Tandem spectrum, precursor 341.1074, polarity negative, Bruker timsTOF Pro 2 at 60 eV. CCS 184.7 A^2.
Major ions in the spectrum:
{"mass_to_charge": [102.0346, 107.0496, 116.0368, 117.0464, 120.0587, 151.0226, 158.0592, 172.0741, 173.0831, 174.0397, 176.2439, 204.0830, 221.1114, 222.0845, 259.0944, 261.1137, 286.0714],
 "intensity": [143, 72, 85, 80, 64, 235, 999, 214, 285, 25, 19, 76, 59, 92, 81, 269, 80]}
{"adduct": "[M-H]-", "fragments": "173.0831 C9H9N4-, 151.0226 C8H7OS-", "formula": "C17H18N4O2S", "rdbe": "11", "groups": "aniline nitrogen; sulfonamide; benzene ring", "smiles": "c1cc(C)c(S(=O)(=O)Nc2cccc(-c3ncn(C)n3)c2)cc1C", "name": "2,5-dimethyl-N-[3-(1-methyl-1H-1,2,4-triazol-3-yl)phenyl]benzene-1-sulfonamide"}
